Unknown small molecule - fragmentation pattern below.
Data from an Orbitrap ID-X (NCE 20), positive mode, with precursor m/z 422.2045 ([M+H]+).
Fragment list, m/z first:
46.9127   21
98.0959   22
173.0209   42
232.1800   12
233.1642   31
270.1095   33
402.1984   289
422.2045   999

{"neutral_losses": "FH (hydrogen fluoride) to 402.1984", "formula": "C22H26F3N3O2", "smiles": "C(C1CCN(C(=O)c2ccccc2C(F)(F)F)CC1)n1nc(C(C)(C)C)ccc1=O", "name": "6-tert-butyl-2-({1-[2-(trifluoromethyl)benzoyl]piperidin-4-yl}methyl)-2,3-dihydropyridazin-3-one"}
